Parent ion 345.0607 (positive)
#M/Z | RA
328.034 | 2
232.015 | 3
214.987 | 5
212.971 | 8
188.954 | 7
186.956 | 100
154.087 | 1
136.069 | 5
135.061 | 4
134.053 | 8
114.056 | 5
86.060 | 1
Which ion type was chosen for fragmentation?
[M+H]+
Provide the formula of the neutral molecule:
C14H18BrFN2O2
Which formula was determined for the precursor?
C14H19BrFN2O2+
What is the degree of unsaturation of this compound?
6
Contained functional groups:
amide; benzene ring; aryl fluoride; aryl bromide
Structure, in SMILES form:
C(C(N)=O)C(C)C(=O)NCCCc1ccc(Br)cc1F
Proposed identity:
N-[3-(4-bromo-2-fluorophenyl)propyl]-2-methylbutanediamide
Instrument:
Bruker timsTOF Pro 2
Which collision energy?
40 eV
Collision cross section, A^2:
167.4
